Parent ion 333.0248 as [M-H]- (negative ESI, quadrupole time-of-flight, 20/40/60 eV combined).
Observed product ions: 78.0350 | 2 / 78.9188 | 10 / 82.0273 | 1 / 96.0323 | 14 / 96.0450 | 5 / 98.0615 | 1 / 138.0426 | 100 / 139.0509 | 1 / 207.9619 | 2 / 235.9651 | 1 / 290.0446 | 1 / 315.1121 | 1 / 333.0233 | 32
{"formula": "C15H15BrN2O2", "smiles": "Cc1cc(CC(=O)NC2CCc3cc(Br)ccc32)no1"}
